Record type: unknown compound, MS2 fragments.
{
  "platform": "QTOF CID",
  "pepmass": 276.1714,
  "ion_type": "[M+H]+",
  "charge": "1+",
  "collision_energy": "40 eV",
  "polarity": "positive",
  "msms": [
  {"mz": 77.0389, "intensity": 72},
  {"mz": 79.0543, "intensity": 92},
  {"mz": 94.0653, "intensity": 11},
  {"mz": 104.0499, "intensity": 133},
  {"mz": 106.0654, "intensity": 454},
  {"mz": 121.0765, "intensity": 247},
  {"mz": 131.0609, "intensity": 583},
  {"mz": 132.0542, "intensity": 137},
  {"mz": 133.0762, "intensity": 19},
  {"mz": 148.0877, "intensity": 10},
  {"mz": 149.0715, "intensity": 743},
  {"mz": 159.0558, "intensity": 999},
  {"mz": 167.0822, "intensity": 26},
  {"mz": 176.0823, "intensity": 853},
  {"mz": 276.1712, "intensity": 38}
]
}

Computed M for [M+H]+: 276.1714 - 1.0073 = 275.1641
9 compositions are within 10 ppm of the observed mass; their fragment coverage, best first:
C15H21N3O2 +2.7 ppm, 97%
C8H18FN9O +8.3 ppm, 62%
C8H21N9S +0.2 ppm, 20%
Chosen: C15H21N3O2. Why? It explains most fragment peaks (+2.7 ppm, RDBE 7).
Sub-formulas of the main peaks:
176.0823 C9H10N3O+, loss of C6H12O
159.0558 C9H7N2O+, loss of C6H15NO
132.0542 C7H6N3+, loss of C8H16O2
131.0609 C8H7N2+, loss of C7H15NO2
106.0654 C7H8N+, loss of C8H14N2O2
79.0543 C6H7+, loss of C9H15N3O2
Our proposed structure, CCC(C)(CCO)NC(=O)c1ccc2cncn2c1C, matches the formula C15H21N3O2.
Heads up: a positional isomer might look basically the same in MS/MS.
